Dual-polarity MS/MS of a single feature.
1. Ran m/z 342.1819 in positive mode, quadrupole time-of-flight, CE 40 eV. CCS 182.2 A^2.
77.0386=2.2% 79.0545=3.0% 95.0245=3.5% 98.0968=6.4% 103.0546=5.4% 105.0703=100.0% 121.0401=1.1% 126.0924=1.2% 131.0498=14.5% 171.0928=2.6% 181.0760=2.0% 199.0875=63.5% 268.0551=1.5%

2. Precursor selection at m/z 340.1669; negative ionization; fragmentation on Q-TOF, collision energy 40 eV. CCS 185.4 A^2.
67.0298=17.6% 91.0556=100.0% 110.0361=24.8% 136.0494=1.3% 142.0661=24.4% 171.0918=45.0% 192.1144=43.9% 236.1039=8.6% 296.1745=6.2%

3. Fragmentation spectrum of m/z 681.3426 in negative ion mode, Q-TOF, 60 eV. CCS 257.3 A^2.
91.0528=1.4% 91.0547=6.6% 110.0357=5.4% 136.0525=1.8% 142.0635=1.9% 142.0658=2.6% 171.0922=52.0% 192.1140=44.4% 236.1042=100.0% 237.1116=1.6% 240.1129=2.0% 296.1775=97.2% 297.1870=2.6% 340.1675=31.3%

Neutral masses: 341.1746 from 342.1819 as [M+H]+, 341.1742 from 340.1669 as [M-H]-, 341.1749 from 681.3426 as [2M-H]-.
1. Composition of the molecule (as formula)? C19H23N3O3
2. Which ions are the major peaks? from the [2M-H]- precursor, 340.1675 C19H22N3O3-; 296.1775 C18H22N3O-; 236.1042 C11H14N3O3-; 192.1140 C10H14N3O-; 171.0922 C11H11N2-
3. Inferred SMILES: O=C(c1ccn(CCc2ccccc2)n1)N1CC(C(=O)O)CCC1C
